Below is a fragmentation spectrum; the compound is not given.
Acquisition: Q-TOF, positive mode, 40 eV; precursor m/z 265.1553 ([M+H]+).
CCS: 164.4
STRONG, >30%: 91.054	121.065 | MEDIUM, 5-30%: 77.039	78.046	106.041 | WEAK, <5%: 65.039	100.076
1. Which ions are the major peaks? 121.065 C8H9O+, 91.054 C7H7+, 77.039 C6H5+
2. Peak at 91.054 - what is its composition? C7H7+
3. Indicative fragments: 91.054 = benzyl/tropylium, 77.039 = phenyl
4. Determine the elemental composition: C14H20N2O3
5. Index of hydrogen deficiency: 6
6. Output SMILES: COc1cccc(CN2CC(C)OC(C(N)=O)C2)c1
